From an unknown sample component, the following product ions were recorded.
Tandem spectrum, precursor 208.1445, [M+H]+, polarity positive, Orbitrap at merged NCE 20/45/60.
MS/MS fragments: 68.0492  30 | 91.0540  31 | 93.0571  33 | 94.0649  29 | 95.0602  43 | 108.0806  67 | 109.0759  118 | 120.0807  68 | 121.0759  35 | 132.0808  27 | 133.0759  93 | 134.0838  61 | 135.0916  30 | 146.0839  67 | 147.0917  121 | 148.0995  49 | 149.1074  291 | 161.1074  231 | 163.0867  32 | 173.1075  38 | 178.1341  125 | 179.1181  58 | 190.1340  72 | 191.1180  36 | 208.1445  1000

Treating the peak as [M+H]+ leaves a neutral of 208.1445 - 1.0073 = 207.1372 Da.
We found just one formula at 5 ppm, C11H17N3O, with +0.3 ppm error and RDBE 5.
Fragment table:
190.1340 C11H16N3+, loss of water (H2O)
178.1341 C10H16N3+, loss of formaldehyde (CH2O)
161.1074 C10H13N2+, loss of CH5NO
149.1074 C9H13N2+, loss of C2H5NO
147.0917 C9H11N2+, loss of C2H7NO
133.0759 C8H9N2+, loss of C3H9NO
120.0807 C8H10N+, loss of C3H8N2O
109.0759 C6H9N2+, loss of C5H9NO
108.0806 C7H10N+, loss of C4H8N2O
For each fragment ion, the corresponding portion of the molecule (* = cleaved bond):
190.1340 *CCC1(CC*)NCCc2c1ncn2C
109.0759 *CCc1c(*)ncn1C
Record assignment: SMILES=C1CC2(CCO1)NCCc1c2ncn1C; formula=C11H17N3O
